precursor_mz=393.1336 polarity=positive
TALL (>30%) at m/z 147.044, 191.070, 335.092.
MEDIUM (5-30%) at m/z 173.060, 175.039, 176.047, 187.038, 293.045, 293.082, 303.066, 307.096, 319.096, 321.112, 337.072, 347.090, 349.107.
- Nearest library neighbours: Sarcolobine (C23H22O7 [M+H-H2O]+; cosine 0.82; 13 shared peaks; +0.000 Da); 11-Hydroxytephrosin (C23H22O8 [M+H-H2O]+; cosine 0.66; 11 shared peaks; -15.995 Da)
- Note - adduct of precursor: [M+H-H2O]+
- Exact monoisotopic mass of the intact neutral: 410.1366
- What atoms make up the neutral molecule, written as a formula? C23H22O7
- Deduce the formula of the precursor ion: C23H21O6+
- Instrument: Orbitrap ID-X
- CE: 60% (normalized)
